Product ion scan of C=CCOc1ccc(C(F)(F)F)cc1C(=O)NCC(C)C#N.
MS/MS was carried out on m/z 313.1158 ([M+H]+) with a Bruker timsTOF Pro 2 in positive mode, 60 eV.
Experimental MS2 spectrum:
mz	Int.
113.0200	0.40
127.0357	0.56
133.0454	0.49
145.0262	0.34
161.0211	1.00
173.0210	0.29
189.0156	0.49
201.0164	0.23
CCS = 168.9
